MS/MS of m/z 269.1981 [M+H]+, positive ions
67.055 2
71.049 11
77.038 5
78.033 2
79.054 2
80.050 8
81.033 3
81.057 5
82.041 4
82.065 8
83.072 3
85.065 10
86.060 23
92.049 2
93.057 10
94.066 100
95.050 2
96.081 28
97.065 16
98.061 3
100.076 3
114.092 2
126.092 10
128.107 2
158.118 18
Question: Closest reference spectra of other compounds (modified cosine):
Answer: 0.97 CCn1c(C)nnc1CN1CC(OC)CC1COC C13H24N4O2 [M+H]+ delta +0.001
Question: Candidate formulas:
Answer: C10H25FN4O3 (-0.9 ppm), C13H24N4O2 (+3.3 ppm), C8H25ClN8 (+6.5 ppm)
Question: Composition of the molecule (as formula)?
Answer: C13H24N4O2
Question: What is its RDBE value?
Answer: 4
Question: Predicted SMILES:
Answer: CCCn1ncnc1CN1CC(OC)CC1COC
Question: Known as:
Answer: 5-{[(2S,4S)-4-methoxy-2-(methoxymethyl)pyrrolidin-1-yl]methyl}-1-propyl-1H-1,2,4-triazole
Question: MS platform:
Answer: Bruker timsTOF Pro 2
Question: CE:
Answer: 60 eV
